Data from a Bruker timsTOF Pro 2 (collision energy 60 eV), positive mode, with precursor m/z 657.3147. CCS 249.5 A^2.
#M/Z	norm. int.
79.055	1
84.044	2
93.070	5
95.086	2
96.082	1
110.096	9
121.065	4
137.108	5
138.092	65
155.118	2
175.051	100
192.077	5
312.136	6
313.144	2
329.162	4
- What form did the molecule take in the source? [2M+H]+
- Predicted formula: C17H20N4O3
- Resolved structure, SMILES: COc1cccc2c(C(=O)NC3CCC(=O)NC3C3CC3)n[nH]c12
- Library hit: N-[(2S,3R)-2-cyclopropyl-6-oxopiperidin-3-yl]-7-methoxy-1H-indazole-3-carboxamide
